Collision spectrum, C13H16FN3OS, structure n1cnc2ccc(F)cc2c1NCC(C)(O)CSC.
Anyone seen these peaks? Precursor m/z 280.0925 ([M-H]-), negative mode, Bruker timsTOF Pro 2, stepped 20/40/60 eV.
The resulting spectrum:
LARGE (over 30%): [160.032 [C8H3FN3-], 176.063 [C9H7FN3-], 218.074 [C11H9FN3O-], 280.093 [C13H15FN3OS-]]
MEDIUM (5 to 30%): [120.026, 127.030 [C8H3N2-], 135.036, 147.036 [C8H4FN2-], 148.044 [C8H5FN2-], 149.052 [C8H6FN2-], 161.052 [C9H6FN2-], 162.047 [C8H5FN3-], 202.079 [C11H9FN3-], 232.089 [C12H11FN3O-], 262.081 [C13H13FN3S-]]
CCS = 161.4
